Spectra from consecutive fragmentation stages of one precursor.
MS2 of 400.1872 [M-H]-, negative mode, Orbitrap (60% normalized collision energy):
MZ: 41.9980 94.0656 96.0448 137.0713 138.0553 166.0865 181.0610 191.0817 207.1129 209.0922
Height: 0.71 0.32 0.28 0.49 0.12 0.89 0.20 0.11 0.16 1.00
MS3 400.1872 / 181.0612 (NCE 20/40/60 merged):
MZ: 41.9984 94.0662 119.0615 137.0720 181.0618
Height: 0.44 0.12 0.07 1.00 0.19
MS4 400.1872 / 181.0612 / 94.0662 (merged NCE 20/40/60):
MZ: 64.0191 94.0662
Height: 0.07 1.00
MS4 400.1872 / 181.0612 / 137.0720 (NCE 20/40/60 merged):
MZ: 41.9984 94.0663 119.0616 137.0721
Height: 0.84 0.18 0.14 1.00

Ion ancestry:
C21H26N3O5-, minus C13H17NO2 gives C8H9N2O3-, minus C2HNO3 gives C6H8N-
C21H26N3O5-, minus C13H17NO2 gives C8H9N2O3-, minus CO2 gives C7H9N2O-
{"formula": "C21H27N3O5", "smiles": "CCOC(=O)c1c(C)[nH]c(C(=O)N2CCCC(C(=O)NCc3ccco3)C2)c1C", "name": "ETHYL 5-(3-{[(FURAN-2-YL)METHYL]CARBAMOYL}PIPERIDINE-1-CARBONYL)-2,4-DIMETHYL-1H-PYRROLE-3-CARBOXYLATE"}
